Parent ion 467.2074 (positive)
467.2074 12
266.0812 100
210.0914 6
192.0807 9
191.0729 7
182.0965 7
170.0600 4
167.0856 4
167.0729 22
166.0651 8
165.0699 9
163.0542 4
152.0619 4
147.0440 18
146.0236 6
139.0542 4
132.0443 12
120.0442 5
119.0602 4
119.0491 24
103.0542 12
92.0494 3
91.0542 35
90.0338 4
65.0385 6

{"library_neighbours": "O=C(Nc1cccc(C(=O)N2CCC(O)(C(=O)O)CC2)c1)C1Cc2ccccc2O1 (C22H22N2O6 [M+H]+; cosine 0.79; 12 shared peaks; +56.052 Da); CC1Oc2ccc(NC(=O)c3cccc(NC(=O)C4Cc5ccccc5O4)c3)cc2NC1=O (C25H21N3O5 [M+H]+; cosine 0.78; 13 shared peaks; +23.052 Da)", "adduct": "[M+H]+", "formula": "C28H26N4O3", "smiles": "O=C(Nc1cccc(C(=O)N2CCC(c3c[nH]c4ncccc34)CC2)c1)C1Cc2ccccc2O1", "instrument": "Orbitrap ID-X, MSn scans merged into one pseudo-MS2", "collision_energy": "NCE 20/40/45/60 merged"}
